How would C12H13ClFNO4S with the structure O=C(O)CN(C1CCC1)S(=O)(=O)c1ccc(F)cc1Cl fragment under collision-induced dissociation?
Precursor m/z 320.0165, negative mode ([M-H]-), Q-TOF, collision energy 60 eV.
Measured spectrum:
<peakList>
<Peak mass="198.005" rel_int="0.75"/>
<Peak mass="192.956" rel_int="0.06"/>
<Peak mass="164.052" rel_int="0.06"/>
<Peak mass="134.041" rel_int="1.00"/>
<Peak mass="128.999" rel_int="0.06"/>
<Peak mass="128.993" rel_int="0.07"/>
<Peak mass="128.990" rel_int="0.04"/>
<Peak mass="119.028" rel_int="0.09"/>
<Peak mass="111.025" rel_int="0.66"/>
<Peak mass="98.931" rel_int="0.10"/>
<Peak mass="64.969" rel_int="0.09"/>
<Peak mass="63.962" rel_int="0.16"/>
</peakList>
Collision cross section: 234.2
